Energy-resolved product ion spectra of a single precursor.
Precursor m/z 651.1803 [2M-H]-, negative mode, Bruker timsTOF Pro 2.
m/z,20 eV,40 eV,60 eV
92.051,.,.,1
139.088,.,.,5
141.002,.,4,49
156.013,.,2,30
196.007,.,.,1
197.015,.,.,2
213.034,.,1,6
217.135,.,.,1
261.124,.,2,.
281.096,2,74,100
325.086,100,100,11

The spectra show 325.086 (C14H17N2O5S-) as the strongest signal at low energy, with 281.096 (C13H17N2O3S-) taking its place at high energy.
1. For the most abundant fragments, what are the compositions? 325.086 C14H17N2O5S-; 281.096 C13H17N2O3S-; 156.013 C6H6NO2S-; 141.002 C6H5O2S-
2. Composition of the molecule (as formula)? C14H18N2O5S
3. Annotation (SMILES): CCC1CC1NC(=O)CNS(=O)(=O)c1ccc(C(=O)O)cc1
